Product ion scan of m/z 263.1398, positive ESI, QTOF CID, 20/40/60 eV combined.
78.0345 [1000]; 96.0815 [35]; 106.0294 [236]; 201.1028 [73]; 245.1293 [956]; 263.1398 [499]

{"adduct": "[M+H]+", "formula": "C14H18N2O3", "neutral_losses": "H2O (water) to 245.1293", "name": "2-[1-(pyridine-2-carbonyl)azepan-4-yl]acetic acid", "smiles": "O=C(O)CC1CCCN(C(=O)c2ccccn2)CC1"}
